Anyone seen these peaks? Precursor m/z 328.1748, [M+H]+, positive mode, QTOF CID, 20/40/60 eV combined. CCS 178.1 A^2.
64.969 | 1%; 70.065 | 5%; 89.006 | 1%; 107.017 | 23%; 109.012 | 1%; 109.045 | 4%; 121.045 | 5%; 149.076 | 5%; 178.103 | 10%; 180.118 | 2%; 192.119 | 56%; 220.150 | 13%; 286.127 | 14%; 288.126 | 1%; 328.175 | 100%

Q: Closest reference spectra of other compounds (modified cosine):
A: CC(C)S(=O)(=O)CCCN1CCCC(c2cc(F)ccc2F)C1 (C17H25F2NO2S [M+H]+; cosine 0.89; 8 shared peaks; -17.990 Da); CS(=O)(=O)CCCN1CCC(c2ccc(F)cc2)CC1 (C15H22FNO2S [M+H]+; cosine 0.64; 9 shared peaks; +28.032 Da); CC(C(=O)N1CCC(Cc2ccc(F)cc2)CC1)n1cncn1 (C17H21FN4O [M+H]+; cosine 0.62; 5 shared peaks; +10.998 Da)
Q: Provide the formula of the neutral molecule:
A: C17H26FNO2S
Q: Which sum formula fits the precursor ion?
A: C17H27FNO2S+
Q: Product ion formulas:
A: 286.127 C14H21FNO2S+, 220.150 C14H19FN+, 192.119 C12H15FN+, 178.103 C11H13FN+, 149.076 C10H10F+, 121.045 C8H6F+, 107.017 C3H7O2S+, 70.065 C4H8N+
Q: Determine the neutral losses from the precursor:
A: C3H6 (propene) to 286.127
Q: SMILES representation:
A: CC(C)S(=O)(=O)CCCN1CCC(c2ccc(F)cc2)CC1
